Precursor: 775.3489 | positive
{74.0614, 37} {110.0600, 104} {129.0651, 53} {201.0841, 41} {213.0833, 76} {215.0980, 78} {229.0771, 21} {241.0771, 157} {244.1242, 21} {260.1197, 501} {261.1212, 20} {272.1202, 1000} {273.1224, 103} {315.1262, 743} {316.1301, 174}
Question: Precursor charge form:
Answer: [2M+H]+
Question: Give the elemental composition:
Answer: C19H22FN5O3
Question: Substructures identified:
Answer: lactam, urea, benzene ring, pyrazole, aryl fluoride
Question: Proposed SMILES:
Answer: CN1C(=O)CC(CNC(=O)N2CCCO2)C1c1cnn(-c2ccc(F)cc2)c1
Question: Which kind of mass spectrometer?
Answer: Bruker timsTOF Pro 2
Question: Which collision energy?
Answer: 60 eV
Question: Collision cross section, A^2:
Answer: 289.5
